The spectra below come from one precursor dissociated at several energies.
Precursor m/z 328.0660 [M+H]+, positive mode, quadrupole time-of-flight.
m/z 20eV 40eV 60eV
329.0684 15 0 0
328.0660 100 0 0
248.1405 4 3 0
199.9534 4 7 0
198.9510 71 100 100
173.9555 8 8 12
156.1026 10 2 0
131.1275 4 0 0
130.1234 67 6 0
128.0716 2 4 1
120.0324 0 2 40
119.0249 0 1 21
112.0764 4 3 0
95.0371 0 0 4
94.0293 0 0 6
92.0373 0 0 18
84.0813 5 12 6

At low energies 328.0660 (C13H19BrN3O2+) dominates the spectrum; 198.9510 (C6H4BrN2O+) does so at high energies.
Formula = C13H18BrN3O2
Smiles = CCOCC1CCN(C(=O)Nc2ccncc2Br)C1
